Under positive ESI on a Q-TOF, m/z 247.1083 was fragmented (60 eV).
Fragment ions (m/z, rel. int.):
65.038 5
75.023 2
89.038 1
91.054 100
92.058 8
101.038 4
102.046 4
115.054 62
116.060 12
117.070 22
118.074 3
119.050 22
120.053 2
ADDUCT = [M+H]+
NEUTRAL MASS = 246.1004
FORMULA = C13H14N2O3
GROUPS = amide, alcohol, benzene ring
SMILES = c1(-c2cnc(CNC(=O)CO)o2)ccc(C)cc1
